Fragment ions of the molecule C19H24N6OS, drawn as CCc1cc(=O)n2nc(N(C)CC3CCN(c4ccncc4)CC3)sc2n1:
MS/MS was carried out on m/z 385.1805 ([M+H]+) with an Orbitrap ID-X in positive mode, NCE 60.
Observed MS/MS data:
weak [below 5%]: 80.049 [C5H6N+]; 105.044 [C6H5N2+]; 146.096 [C10H12N+]; 173.107 [C11H13N2+]; 204.150 [C12H18N3+]; 385.182 | medium [5-30%]: 69.070 [C5H9+]; 79.041 [C5H5N+]; 93.057; 94.052 [C5H6N2+]; 108.068 [C6H8N2+]; 120.068 [C7H8N2+]; 121.076 [C7H9N2+]; 133.076 [C8H9N2+]; 146.084 [C9H10N2+]; 147.092 [C9H11N2+]; 161.107 [C10H13N2+]; 231.161 | strong [above 30% of base peak]: 107.060 [C6H7N2+]; 175.123 [C11H15N2+]
